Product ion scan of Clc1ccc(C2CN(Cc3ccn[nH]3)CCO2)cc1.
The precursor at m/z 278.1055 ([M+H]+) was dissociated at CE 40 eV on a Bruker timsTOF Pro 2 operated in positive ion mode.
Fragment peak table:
166.0427 100
81.0453 92
131.0735 44
130.0660 37
198.0685 28
182.0847 23
153.0345 13
181.0770 13
CCS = 165.5
